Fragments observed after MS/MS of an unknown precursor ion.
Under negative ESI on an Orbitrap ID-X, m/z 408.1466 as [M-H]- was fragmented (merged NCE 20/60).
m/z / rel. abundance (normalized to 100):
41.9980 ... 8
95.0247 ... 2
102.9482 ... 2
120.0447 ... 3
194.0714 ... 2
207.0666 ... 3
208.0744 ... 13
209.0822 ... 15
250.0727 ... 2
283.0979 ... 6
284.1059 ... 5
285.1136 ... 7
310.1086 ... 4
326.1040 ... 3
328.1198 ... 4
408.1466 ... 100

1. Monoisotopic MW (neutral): 409.1539
2. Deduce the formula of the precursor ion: C24H18N5O2-
3. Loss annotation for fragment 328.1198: C5H4O
4. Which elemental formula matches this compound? C24H19N5O2
5. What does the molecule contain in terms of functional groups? amide, aniline nitrogen, benzene ring, furan, imidazole
6. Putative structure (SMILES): O=C(NCc1ccco1)c1cccc(Nc2c(-c3ccccc3)nc3cnccn23)c1
7. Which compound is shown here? N-[(FURAN-2-YL)METHYL]-3-({2-PHENYLIMIDAZO[1,2-A]PYRAZIN-3-YL}AMINO)BENZAMIDE
